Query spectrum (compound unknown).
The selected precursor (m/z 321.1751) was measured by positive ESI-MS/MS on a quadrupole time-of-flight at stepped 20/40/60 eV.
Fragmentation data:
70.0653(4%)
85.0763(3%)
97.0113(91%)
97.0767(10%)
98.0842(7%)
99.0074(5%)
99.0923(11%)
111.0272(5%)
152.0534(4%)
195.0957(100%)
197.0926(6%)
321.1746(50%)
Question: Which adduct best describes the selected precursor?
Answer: [M+H]+
Question: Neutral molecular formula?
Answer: C16H24N4OS
Question: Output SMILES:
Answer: CC(C)(C)c1nnc(CN2CCN(Cc3ccsc3)CC2)o1
Question: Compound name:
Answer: 1-[(5-tert-butyl-1,3,4-oxadiazol-2-yl)methyl]-4-[(thiophen-3-yl)methyl]piperazine
